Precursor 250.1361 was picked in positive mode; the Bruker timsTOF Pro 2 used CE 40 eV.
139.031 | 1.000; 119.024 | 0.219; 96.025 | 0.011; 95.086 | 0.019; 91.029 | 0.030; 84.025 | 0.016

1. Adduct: [M+H]+
2. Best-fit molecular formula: C13H16FN3O
3. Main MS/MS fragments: 139.031 C6H4FN2O+, 119.024 C6H3N2O+, 91.029 C5H3N2+
4. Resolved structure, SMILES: O=C(Nc1ccc(F)nc1)N1CCC2(CCC2)C1
